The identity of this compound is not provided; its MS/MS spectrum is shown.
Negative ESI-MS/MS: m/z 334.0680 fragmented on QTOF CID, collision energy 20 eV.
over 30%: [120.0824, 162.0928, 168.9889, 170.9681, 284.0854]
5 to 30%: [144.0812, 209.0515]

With [M-H]- as the ion type, we get M = 334.0680 + 1.0073 = 335.0753.
90 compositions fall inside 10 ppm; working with C17H18ClNO2S (+1.8 ppm; RDBE 9).
Fragment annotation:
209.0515 C10H11NO2S-, loss of C7H6Cl
170.9681 C7H4ClOS-, loss of C10H13NO
168.9889 C8H6ClS-, loss of C9H11NO2
162.0928 C10H12NO-, loss of C7H5ClOS
144.0812 C10H10N-, loss of C7H7ClO2S
120.0824 C8H10N-, loss of C9H7ClO2S
Substructure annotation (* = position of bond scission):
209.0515 *S(=O)CC(=O)Nc1c(C)cccc1C
170.9681 *S(=O)Cc1cccc(Cl)c1
162.0928 *CC(=O)Nc1c(C)cccc1C
120.0824 *Nc1c(C)cccc1C
The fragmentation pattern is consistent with Cc1cccc(C)c1NC(=O)CS(=O)Cc1cccc(Cl)c1, formula C17H18ClNO2S.
